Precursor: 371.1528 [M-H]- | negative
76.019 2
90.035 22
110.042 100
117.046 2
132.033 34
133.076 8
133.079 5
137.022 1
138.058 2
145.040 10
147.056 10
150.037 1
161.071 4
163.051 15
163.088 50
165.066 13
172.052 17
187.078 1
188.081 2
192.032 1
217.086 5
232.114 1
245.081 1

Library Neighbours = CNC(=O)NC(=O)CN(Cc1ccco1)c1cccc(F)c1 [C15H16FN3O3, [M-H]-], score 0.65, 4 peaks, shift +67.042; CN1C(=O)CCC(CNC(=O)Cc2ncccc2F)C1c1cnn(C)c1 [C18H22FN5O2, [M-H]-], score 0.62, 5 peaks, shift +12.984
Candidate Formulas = C19H21FN4O3 (+0.8 ppm), C19H24ClF3N2 (+5.5 ppm), C24H21FN2O (-10.0 ppm); 82 CHNOPSFCl formulas within 10 ppm
Formula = C19H21FN4O3
Precursor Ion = C19H20FN4O3-
Fragments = 172.052 C9H6N3O-, 163.051 C8H7N2O2-, 132.033 C7H4N2O-, 110.042 C6H5FN-, 90.035 C6H4N-
Name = N-(3-fluorophenyl)-2-{N-methyl-1-[6-(morpholin-4-yl)pyridin-3-yl]formamido}acetamide
Smiles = CN(CC(=O)Nc1cccc(F)c1)C(=O)c1ccc(N2CCOCC2)nc1
Instrument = Bruker timsTOF Pro 2
Collision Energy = 60 eV
Ccs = 196.7
